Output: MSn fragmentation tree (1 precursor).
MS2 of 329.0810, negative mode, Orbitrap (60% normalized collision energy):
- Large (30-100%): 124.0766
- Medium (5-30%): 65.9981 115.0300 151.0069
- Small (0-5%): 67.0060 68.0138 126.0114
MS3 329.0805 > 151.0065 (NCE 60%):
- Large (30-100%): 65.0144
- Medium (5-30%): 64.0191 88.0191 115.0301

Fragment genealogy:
C16H14ClN4O2- -(C9H10N2O2)-> C7H4ClN2-
{"adduct": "[M-H]-", "formula": "C16H15ClN4O2", "smiles": "CC(C)(C)c1cc(C(=O)C(C#N)=NNc2cccc(Cl)c2)no1", "name": "ESI-09"}
